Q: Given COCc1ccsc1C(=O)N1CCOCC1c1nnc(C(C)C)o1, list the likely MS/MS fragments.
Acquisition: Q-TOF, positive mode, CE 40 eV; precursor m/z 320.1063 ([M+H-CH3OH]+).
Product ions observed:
Low: m/z 124.0016 237.0505
Mid: m/z 110.0064 125.0060 134.0066 167.9923 178.0327
High: m/z 122.0066 138.0017 165.9965 235.0544
Collision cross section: 169.7
